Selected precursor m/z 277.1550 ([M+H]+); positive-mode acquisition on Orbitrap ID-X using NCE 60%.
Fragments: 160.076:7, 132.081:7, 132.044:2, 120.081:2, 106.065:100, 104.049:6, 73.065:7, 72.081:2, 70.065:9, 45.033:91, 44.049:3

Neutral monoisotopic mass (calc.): 276.1474
Which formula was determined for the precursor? C15H21N2O3+
Fragment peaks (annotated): 160.076 C10H10NO+; 132.081 C9H10N+; 106.065 C7H8N+; 70.065 C4H8N+; 45.033 C2H5O+
What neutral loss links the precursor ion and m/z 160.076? C5H11NO2
So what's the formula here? C15H20N2O3
Structure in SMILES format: CCOC(C)C(=O)NC1CCN(c2ccccc2)C1=O
